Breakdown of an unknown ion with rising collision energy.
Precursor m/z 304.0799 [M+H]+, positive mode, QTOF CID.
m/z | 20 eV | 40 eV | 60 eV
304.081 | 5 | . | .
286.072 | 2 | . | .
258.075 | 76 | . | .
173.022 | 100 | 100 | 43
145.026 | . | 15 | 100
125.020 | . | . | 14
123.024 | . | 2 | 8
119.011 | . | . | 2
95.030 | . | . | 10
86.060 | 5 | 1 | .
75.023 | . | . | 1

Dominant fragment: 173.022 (C8H4F3O+) at low energy, 145.026 (C7H4F3+) at high energy.
{"fragments": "258.075 C12H11F3NO2+, 173.022 C8H4F3O+, 145.026 C7H4F3+, 125.020 C7H3F2+", "formula": "C13H12F3NO4", "smiles": "O=C(O)C1COCCN1C(=O)c1ccc(C(F)F)cc1F", "name": "4-[4-(difluoromethyl)-2-fluorobenzoyl]morpholine-3-carboxylic acid"}
